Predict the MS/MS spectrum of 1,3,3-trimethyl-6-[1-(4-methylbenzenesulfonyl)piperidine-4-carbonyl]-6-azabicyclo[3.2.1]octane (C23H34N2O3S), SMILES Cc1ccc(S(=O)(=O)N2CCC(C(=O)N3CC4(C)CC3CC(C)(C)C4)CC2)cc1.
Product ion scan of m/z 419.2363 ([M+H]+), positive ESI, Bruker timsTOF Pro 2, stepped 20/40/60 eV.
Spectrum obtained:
91.055 27
154.160 20
155.017 27
184.043 23
208.170 18
238.090 25
266.085 15
419.238 100
Ion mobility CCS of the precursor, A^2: 202.9
